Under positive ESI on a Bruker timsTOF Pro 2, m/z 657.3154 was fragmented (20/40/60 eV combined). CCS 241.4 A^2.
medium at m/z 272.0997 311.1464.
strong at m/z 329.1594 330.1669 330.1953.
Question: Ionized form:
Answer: [2M+H]+
Question: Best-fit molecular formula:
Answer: C17H20N4O3
Question: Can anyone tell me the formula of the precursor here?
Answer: C34H41N8O6+
Question: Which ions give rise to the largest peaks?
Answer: 329.1594 C17H21N4O3+
Question: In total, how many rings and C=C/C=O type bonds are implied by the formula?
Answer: 10
